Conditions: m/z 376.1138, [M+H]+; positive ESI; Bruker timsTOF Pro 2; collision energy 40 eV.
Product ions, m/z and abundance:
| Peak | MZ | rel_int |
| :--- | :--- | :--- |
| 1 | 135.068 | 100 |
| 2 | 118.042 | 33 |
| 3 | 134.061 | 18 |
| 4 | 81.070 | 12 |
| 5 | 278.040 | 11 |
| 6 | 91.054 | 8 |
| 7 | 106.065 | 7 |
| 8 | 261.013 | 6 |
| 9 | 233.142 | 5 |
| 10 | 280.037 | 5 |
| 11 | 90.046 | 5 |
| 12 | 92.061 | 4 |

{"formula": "C20H22ClNO2S", "smiles": "O=C(NC1CCC(O)CC1)c1ccc(CSc2ccc(Cl)cc2)cc1", "name": "4-{[(4-chlorophenyl)sulfanyl]methyl}-N-(4-hydroxycyclohexyl)benzamide"}
